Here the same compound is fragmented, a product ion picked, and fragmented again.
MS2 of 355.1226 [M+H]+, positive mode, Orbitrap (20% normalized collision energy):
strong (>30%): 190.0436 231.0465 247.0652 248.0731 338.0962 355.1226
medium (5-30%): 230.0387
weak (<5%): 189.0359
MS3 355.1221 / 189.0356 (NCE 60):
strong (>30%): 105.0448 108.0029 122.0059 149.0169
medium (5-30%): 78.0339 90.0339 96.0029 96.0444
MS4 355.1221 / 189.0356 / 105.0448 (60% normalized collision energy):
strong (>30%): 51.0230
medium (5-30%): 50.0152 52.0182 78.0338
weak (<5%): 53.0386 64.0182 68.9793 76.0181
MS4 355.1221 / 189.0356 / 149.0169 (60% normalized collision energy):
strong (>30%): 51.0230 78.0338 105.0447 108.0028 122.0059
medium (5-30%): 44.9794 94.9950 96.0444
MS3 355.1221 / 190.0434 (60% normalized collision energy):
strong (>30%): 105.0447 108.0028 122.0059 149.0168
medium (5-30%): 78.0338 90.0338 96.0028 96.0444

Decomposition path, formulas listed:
C18H19N4O2S+, minus C9H12NO2 gives C9H7N3S+, minus C2H2N gives C7H5N2S+
C18H19N4O2S+, minus C9H11NO2 gives C9H8N3S+
FORMULA	C18H18N4O2S
SMILES	Cc1ccccc1OCc1nnc(SCC(N)=O)n1-c1ccccc1
NAME	A2ti-2
